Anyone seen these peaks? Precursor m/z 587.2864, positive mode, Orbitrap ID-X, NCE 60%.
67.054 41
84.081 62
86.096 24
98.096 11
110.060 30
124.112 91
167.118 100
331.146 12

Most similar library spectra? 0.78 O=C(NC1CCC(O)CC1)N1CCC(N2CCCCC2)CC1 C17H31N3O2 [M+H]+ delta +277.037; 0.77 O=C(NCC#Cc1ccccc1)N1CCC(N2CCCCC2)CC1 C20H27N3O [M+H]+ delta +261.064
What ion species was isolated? [M+H]+
Q: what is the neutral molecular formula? C33H38N4O6
double_bond_equivalents: 17
State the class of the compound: Alkaloids and derivatives > Camptothecins
npclassifier: Alkaloids; Tryptophan alkaloids
Substructures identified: lactone; alcohol; tertiary amine; carbamate; benzene ring; pyridine; piperidine
Can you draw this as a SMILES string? CCc1c2c(nc3ccc(OC(=O)N4CCC(N5CCCCC5)CC4)cc13)-c1cc3c(c(=O)n1C2)COC(=O)C3(O)CC
Name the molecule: irinotecan
Has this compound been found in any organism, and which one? Taiwanofungus camphoratus, Glycyrrhiza glabra
